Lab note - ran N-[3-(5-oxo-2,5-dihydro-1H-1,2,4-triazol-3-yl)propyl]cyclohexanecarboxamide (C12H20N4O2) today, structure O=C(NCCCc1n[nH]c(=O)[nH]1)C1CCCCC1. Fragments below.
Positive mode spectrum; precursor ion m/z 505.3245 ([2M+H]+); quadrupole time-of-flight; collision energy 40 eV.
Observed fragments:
major (30-100%):
253.165 / 143.094
moderate (5-30%):
143.088 / 126.067 / 83.085
minor (0-5%):
111.080
Collision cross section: 233.5
